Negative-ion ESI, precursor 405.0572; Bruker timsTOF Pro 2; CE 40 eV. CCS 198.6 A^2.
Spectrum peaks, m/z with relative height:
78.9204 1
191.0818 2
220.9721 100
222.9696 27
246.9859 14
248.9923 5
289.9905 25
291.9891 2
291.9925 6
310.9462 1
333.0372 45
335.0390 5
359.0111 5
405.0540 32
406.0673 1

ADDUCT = [M-H]-
PRECURSOR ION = C17H18BrN4O3-
FRAGMENTS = 359.0111 C15H12BrN4O2-, 333.0372 C14H14BrN4O-, 289.9905 C12H9BrN3O-, 220.9721 C9H6BrN2-
FORMULA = C17H19BrN4O3
SMILES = C(=O)(OCC)N1CCN(C(=O)c2cc(-c3ccc(Br)cc3)n[nH]2)CC1
